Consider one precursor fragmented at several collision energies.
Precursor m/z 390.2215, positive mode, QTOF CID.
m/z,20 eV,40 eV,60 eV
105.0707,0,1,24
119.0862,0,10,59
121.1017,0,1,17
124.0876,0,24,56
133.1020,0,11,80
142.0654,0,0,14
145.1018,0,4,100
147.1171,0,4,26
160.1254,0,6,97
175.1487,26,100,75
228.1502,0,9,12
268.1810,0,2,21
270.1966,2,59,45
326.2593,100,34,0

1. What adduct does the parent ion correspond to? [M+H]+
2. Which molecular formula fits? C21H31N3O2S
3. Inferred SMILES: Cc1cc(C(C)(C)C)cc(C)c1CS(=O)(=O)c1nnc(C(C)C)n1C1CC1
4. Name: 3-[(4-tert-butyl-2,6-dimethylphenyl)methanesulfonyl]-4-cyclopropyl-5-(propan-2-yl)-4H-1,2,4-triazole
